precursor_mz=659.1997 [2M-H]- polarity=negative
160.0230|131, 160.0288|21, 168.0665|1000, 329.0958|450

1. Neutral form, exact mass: 330.1038
2. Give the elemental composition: C17H18N2O3S
3. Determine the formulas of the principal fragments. 168.0665 C8H10NO3-; 160.0230 C9H6NS-
4. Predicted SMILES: n1sc(C(=O)NC2CCCCC2C(=O)O)cc1-c1ccccc1
5. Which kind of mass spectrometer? Bruker timsTOF Pro 2
6. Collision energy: 60 eV
7. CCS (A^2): 252.1
